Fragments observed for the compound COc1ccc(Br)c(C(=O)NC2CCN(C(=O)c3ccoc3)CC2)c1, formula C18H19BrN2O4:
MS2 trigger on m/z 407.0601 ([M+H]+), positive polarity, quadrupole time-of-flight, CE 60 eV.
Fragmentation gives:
77.039 7
78.047 39
95.013 100
154.950 22
169.937 29
184.960 27
212.955 22
Ion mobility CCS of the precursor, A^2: 184.3
